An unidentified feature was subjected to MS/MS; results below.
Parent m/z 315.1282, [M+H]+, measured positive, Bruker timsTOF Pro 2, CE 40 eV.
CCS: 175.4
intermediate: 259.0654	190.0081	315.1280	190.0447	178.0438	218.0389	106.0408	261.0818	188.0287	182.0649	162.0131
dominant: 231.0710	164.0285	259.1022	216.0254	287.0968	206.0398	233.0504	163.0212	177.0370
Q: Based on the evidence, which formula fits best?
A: C16H18N4OS
Q: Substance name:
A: N,N-dicyclobutyl-2-(pyrimidin-2-yl)-1,3-thiazole-5-carboxamide
Q: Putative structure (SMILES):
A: O=C(c1cnc(-c2ncccn2)s1)N(C1CCC1)C1CCC1
